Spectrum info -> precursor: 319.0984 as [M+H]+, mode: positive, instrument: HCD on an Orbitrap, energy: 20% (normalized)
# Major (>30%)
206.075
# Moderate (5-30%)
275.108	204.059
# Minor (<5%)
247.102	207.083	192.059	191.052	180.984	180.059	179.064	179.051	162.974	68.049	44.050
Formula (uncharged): C13H14N6O2S
Best-matching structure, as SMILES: CCc1cc2c(NCCn3cc(C(=O)O)nn3)ncnc2s1
